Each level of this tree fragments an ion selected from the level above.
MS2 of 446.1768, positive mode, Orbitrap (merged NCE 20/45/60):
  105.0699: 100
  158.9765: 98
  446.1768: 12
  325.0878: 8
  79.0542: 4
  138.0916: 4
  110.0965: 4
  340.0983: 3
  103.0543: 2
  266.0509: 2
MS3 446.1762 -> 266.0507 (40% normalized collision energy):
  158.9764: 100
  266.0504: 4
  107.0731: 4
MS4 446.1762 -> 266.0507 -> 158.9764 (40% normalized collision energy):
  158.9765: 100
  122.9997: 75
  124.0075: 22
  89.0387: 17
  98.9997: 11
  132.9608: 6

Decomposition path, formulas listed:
C24H30Cl2N3O+ -(C10H16N2O)-> C14H14Cl2N+ -(C7H9N)-> C7H5Cl2+
1. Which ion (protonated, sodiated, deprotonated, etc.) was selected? [M+H]+
2. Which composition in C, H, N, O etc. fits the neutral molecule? C24H29Cl2N3O
3. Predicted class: Azaspirodecane derivatives
4. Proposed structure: Cc1ccc(CNC(=O)N2CCCC3(CCN(Cc4ccc(Cl)c(Cl)c4)C3)C2)cc1
